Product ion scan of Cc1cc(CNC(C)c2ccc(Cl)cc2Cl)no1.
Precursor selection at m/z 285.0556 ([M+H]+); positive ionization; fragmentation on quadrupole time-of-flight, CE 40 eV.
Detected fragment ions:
+++ above 30% of base peak: [101.0389 / 102.0473 / 137.0171 / 172.9938]
++ 5-30%: [75.0252 / 78.0337 / 84.0452 / 91.0541 / 106.0306 / 113.0733 / 137.0124]
+ below 5%: [141.0254]
